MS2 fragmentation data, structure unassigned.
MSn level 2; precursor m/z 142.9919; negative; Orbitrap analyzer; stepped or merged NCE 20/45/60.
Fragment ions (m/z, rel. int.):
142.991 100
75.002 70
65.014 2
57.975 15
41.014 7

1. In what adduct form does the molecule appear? [M-H]-
2. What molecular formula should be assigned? C4H4N2O2S
3. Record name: 2-THIOBARBITURIC ACID
4. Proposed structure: O=C1CC(=O)NC(S)=N1
